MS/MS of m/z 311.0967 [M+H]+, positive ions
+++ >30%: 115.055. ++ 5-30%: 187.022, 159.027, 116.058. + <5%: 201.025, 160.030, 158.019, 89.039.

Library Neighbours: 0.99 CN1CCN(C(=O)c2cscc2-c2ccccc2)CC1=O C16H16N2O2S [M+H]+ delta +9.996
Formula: C16H14N4OS
Groups: amide, benzene ring, thiophene
Smiles: O=C(c1sccc1-c1ccccc1)N1CC(n2ccnn2)C1
Instrument: Bruker timsTOF Pro 2
Collision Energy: 60 eV
Ccs: 168.7
